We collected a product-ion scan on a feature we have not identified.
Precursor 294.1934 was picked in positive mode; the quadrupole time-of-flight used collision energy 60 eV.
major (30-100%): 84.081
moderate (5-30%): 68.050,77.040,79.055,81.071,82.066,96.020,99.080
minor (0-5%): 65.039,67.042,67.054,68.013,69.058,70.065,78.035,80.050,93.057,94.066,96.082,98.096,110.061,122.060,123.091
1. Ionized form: [M+H]+
2. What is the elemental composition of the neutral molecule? C14H23N5O2
3. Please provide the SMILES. C1CCOC1C(C)NC(=O)c1cn(C2CCNCC2)nn1
